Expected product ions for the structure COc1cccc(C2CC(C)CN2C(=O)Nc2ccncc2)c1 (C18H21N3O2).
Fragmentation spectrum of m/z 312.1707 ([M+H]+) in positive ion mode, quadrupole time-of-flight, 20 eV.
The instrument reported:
95.061(50) 96.045(34) 121.040(407) 135.044(53) 175.112(472) 192.139(999) 218.118(71) 312.171(987)
Collision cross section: 178.1
